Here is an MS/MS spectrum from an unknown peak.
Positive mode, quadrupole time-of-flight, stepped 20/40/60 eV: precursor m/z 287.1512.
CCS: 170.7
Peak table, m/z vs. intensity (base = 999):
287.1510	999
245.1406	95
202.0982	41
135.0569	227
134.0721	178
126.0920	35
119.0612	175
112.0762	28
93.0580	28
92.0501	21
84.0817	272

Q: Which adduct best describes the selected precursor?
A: [M+H]+
Q: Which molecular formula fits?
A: C15H18N4O2
Q: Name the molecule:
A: 1-{3-methyl-3-[3-(6-methylpyridin-3-yl)-1,2,4-oxadiazol-5-yl]pyrrolidin-1-yl}ethan-1-one
Q: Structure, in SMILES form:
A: CC(=O)N1CCC(C)(c2nc(-c3ccc(C)nc3)no2)C1
